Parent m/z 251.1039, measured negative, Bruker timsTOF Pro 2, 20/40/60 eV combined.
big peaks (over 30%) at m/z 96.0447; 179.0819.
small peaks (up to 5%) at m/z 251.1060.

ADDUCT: [M-H]-
FORMULA: C12H16N2O4
FRAGMENTS: 179.0819 C9H11N2O2-, 96.0447 C5H6NO-
SMILES: Cc1nc(C)c(C(=O)N(CCC(=O)O)C2CC2)o1
NAME: 3-[N-cyclopropyl-1-(2,4-dimethyl-1,3-oxazol-5-yl)formamido]propanoic acid
